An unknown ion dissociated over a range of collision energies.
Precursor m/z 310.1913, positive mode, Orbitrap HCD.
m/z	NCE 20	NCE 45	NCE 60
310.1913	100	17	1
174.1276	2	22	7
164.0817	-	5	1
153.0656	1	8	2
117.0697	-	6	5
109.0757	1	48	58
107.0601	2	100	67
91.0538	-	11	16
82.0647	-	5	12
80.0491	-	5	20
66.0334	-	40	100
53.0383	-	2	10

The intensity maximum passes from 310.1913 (C19H24N3O+) at low energy to 66.0334 (C4H4N+) at high energy.
Which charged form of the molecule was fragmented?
[M+H]+
Exercise: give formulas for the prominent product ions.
174.1276 C12H16N+; 109.0757 C6H9N2+; 107.0601 C6H7N2+; 91.0538 C7H7+; 82.0647 C5H8N+; 80.0491 C5H6N+; 66.0334 C4H4N+; 53.0383 C4H5+
Formula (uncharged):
C19H23N3O
Q: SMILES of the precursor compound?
Cc1ncnc(C(=O)N2CCC(Cc3ccccc3)CC2)c1C
